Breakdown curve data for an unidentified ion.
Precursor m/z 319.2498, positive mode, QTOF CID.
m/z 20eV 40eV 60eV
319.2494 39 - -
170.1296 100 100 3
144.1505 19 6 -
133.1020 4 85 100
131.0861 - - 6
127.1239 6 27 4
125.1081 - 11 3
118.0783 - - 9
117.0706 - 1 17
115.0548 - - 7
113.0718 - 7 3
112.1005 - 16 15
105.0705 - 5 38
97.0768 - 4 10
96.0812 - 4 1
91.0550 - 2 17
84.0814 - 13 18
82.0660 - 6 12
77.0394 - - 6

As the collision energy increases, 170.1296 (C8H16N3O+) gives way to 133.1020 (C10H13+) as the dominant ion.
Ionization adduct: [M+H]+. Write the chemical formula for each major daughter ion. 170.1296 C8H16N3O+, 144.1505 C7H18N3+, 133.1020 C10H13+, 127.1239 C7H15N2+, 125.1081 C7H13N2+, 117.0706 C9H9+, 112.1005 C6H12N2+, 105.0705 C8H9+. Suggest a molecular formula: C18H30N4O. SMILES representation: Cc1cc(C)c(CNC(=O)NCC2CN(C)CCN2C)c(C)c1.
